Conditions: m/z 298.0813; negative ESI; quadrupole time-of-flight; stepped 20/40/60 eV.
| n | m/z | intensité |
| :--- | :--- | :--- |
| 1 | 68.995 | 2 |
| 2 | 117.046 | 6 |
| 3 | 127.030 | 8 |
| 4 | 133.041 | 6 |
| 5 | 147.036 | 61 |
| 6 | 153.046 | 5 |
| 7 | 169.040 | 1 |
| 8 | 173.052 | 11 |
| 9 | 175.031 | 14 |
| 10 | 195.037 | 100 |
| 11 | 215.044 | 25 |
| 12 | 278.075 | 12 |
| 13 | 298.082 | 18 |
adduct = [M-H]-
formula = C13H12F3N3O2
smiles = Cc1cc(C(=O)Nc2ccccc2NCC(F)(F)F)on1
